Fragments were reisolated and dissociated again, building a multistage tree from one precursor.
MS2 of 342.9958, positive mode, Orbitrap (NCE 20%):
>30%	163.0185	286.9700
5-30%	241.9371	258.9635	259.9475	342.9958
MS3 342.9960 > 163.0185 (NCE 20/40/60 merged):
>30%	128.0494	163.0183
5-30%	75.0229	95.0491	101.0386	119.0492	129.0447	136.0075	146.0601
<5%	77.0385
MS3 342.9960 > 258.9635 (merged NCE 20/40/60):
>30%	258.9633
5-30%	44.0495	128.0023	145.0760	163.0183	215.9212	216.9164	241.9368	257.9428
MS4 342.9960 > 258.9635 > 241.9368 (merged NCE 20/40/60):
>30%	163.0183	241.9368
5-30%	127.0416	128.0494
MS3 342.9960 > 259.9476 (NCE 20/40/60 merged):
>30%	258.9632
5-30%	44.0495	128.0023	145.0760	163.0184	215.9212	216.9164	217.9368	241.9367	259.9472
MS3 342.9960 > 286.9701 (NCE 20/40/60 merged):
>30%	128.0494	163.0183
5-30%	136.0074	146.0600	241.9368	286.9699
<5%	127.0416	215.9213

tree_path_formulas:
C12H13BrClN4O+ -(C3H4O)-> C9H9BrClN4+
So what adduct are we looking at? [M+H]+
What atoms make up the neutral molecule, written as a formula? C12H12BrClN4O
Enter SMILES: CCC(=O)NCc1cn(-c2ccc(Br)cc2Cl)nn1
